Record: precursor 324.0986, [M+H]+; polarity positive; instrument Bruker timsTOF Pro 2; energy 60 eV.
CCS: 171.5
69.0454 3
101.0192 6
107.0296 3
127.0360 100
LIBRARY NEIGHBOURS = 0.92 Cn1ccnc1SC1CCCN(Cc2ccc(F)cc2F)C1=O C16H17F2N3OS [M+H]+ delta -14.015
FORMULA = C15H15F2N3OS
RDBE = 9
SMILES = O=C1C(Sc2ncc[nH]2)CCCN1Cc1ccc(F)cc1F
